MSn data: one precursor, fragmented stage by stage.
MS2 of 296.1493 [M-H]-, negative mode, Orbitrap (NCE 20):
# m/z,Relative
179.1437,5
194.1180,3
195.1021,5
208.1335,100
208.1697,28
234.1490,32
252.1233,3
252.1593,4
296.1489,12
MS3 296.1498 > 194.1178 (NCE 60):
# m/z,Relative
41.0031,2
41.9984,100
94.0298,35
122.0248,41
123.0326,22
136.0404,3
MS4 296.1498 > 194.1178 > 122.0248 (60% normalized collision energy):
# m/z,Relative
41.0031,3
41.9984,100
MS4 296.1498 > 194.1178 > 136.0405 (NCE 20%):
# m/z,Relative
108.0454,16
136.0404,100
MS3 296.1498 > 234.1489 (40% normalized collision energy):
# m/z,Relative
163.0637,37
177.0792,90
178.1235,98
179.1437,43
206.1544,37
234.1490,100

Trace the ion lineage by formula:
C15H22NO5- -(C4H6O3)-> C11H16NO2- -(C5H12)-> C6H4NO2-
C15H22NO5- -(C4H6O3)-> C11H16NO2- -(C4H10)-> C7H6NO2-
C15H22NO5- -(CH2O3)-> C14H20NO2-
{"formula": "C15H23NO5", "class": "Amino acids, peptides, and analogues", "smiles": "CCCCCCC1=C(C)C(=O)N(C(C(=O)O)C(C)O)C1=O"}
